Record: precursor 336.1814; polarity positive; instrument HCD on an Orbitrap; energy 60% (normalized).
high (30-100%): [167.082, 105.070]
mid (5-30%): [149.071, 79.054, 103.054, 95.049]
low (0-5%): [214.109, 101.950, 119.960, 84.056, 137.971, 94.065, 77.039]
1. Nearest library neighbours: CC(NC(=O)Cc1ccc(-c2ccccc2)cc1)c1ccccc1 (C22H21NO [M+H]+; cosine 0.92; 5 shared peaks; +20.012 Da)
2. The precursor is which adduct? [M+H]+
3. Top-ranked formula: C19H21N5O
4. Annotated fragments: 149.071 C8H9N2O+, 105.070 C8H9+, 79.054 C6H7+
5. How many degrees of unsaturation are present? 12
6. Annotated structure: CC(c1ccccc1)n1ccc(NC(=O)c2n[nH]c3c2CCCC3)n1
